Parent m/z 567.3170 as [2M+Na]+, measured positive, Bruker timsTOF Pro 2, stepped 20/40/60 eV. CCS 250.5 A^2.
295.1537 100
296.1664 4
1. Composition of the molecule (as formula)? C15H20N4O
